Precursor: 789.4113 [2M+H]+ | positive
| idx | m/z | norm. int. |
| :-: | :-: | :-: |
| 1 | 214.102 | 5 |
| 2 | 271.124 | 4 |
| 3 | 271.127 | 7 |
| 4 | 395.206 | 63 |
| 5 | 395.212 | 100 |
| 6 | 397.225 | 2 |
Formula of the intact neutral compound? C22H26N4O3
MS2 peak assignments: 395.206 C22H27N4O3+
Any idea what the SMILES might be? O=C(CCC1CCCC1)NCC(=O)Nc1ccc(NC(=O)c2ccccc2)nc1
Name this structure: N-{5-[2-(3-cyclopentylpropanamido)acetamido]pyridin-2-yl}benzamide
Instrument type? Bruker timsTOF Pro 2
Collision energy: 40 eV
CCS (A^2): 288.9
